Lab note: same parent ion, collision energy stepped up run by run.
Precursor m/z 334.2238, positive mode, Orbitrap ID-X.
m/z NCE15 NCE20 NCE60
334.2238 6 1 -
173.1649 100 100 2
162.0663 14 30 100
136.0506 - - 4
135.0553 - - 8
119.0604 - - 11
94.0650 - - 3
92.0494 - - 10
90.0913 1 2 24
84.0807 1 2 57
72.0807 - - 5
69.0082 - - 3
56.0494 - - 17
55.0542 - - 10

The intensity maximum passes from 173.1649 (C9H21N2O+) at low energy to 162.0663 (C8H8N3O+) at high energy.
1. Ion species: [M+H]+
2. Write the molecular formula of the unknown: C17H27N5O2
3. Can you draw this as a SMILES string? CN(CCCO)C1CCN(C(=O)Nc2ccc(C3CC3)nn2)CC1
